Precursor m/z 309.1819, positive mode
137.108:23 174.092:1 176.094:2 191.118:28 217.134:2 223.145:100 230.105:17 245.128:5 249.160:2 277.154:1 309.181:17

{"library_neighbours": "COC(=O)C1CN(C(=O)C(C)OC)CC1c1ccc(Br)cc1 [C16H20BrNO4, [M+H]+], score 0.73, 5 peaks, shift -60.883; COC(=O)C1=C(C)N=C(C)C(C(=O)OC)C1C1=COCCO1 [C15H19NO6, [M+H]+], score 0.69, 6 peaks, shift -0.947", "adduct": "[M+H]+", "formula": "C16H24N2O4", "smiles": "c1c(C)c(NC(=O)C(C)OC)cc(C)c1NC(=O)C(C)OC", "instrument": "Bruker timsTOF Pro 2", "collision_energy": "20 eV", "ccs": "181.1"}
